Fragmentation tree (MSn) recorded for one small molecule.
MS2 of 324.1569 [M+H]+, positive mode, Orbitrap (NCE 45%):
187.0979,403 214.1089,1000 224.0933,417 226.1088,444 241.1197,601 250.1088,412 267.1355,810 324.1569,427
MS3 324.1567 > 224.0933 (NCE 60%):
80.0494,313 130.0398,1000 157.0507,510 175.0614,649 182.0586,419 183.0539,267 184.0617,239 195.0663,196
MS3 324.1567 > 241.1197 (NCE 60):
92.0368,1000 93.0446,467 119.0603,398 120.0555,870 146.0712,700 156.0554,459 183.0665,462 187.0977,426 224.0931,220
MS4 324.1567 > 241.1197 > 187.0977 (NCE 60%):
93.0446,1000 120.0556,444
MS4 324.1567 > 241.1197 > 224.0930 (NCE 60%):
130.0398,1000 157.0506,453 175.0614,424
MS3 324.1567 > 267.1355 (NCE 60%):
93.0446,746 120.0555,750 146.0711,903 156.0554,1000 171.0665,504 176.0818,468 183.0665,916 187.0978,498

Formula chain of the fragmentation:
C16H18N7O+ -(C4H8N2O)-> C12H10N5+
C16H18N7O+ -(C4H5NO)-> C12H13N6+ -(C2H2N2)-> C10H11N4+
C16H18N7O+ -(C4H5NO)-> C12H13N6+ -(H3N)-> C12H10N5+
C16H18N7O+ -(C2H3NO)-> C14H15N6+
- Molecular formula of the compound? C16H17N7O
- Please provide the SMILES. O=C1NCCC1n1cc(Nc2nccn3nc(C4CC4)cc23)cn1
